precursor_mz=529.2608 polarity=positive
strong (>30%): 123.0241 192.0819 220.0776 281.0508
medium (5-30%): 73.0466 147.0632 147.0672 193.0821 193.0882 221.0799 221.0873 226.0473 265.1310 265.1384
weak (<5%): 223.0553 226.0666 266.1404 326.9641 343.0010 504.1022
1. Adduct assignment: [2M+H]+
2. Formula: C14H17FN2O2
3. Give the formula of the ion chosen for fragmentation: C28H35F2N4O4+
4. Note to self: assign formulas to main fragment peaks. 192.0819 C11H11FNO+, 123.0241 C7H4FO+
5. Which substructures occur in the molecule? amide, benzene ring, pyrrolidine, aryl fluoride
6. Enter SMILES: N(C)(C)C(=O)C1CCCN1C(=O)c1cccc(F)c1
7. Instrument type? Bruker timsTOF Pro 2
8. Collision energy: 20/40/60 eV combined
9. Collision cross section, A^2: 217.2
